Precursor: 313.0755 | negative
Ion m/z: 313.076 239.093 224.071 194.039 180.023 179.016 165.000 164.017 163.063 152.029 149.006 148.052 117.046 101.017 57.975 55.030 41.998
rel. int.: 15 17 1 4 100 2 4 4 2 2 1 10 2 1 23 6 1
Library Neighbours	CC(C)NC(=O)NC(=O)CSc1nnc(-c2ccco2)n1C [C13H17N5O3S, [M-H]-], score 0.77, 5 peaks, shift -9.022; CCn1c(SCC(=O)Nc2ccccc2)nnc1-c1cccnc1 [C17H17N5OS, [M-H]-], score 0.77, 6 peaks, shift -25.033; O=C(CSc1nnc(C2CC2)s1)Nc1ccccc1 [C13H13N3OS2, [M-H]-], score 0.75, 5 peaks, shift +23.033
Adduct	[M-H]-
Candidate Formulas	C16H15N2O3P (+2.4 ppm), C15H14N4O2S (-3.1 ppm), C14H19Cl2F3 (+3.8 ppm); 32 CHNOPSFCl formulas within 5 ppm
Formula	C15H14N4O2S
Fragments	180.023 C7H6N3OS-, 148.052 C7H6N3O-, 57.975 CNS-
Smiles	Cn1c(SCC(=O)Nc2ccccc2)nnc1-c1ccco1
Instrument	Orbitrap ID-X
Collision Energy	merged NCE 20/30/60
